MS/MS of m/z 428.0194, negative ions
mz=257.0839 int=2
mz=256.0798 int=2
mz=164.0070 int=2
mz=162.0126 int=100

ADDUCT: [M-H]-
FORMULA: C18H16BrN5OS
SMILES: O=C(NC1CCN(c2ccccc2Br)C1)c1cnc(-c2ncccn2)s1
INSTRUMENT: Bruker timsTOF Pro 2
COLLISION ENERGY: 40 eV
CCS: 199.5
